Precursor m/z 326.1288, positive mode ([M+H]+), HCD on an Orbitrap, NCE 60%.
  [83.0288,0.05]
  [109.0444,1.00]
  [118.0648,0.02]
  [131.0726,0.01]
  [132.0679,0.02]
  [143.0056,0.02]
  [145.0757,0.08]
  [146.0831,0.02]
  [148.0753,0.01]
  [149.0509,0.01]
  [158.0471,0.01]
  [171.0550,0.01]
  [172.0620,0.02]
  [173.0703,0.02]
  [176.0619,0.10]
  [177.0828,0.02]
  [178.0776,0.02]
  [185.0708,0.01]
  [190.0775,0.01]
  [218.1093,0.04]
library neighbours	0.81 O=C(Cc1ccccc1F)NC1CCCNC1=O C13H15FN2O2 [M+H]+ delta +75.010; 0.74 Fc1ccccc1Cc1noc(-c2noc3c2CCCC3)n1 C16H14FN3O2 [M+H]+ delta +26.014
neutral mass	325.1227
candidate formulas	C13H25ClNO4P (+1.7 ppm), C18H16FN3O2 (-3.5 ppm), C12H24ClN3O3S (-3.6 ppm), C11H21FN3O5P (+3.8 ppm); 23 CHNOPSFCl formulas within 5 ppm
formula	C18H16FN3O2
diagnostic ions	109.0444 = fluorobenzyl
smiles	Cc1cc2cc(NC(=O)C(=O)NCc3ccc(F)cc3)ccc2[nH]1
